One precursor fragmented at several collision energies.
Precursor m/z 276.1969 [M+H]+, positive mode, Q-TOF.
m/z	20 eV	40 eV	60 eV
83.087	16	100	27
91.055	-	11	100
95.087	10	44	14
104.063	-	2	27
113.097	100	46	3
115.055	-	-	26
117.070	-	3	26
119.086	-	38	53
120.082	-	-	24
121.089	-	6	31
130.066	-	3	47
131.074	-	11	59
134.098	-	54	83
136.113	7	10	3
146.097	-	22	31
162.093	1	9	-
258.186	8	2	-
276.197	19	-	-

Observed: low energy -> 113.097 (C7H13O+) base peak; high energy -> 91.055 (C7H7+) base peak.
1. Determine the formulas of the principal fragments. 146.097 C10H12N+, 134.098 C9H12N+, 131.074 C9H9N+, 130.066 C9H8N+, 121.089 C8H11N+, 120.082 C8H10N+, 119.086 C9H11+, 117.070 C9H9+
2. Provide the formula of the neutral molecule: C17H25NO2
3. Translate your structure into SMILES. Cc1cc(C)c(NC(=O)C2OCCC2C(C)C)c(C)c1
